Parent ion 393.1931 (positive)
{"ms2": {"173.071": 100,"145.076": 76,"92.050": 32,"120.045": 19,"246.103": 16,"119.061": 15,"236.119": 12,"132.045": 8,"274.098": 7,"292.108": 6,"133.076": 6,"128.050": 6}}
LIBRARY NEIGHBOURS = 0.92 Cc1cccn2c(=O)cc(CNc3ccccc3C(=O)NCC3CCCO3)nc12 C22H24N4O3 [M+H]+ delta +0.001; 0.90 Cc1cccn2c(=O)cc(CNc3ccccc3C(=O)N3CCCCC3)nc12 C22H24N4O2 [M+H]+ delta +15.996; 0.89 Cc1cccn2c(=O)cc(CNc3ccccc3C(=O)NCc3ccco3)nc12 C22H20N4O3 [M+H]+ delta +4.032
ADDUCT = [M+H]+
FORMULA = C22H24N4O3
FRAGMENTS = 246.103 C16H12N3+, 236.119 C15H14N3+, 173.071 C10H9N2O+, 145.076 C9H9N2+, 132.045 C8H6NO+, 120.045 C7H6NO+, 119.061 C7H7N2+, 92.050 C6H6N+
SMILES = Cc1ccc2nc(CNc3ccccc3C(=O)NCC3CCCO3)cc(=O)n2c1
INSTRUMENT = Bruker timsTOF Pro 2
COLLISION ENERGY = 60 eV
CCS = 198.9
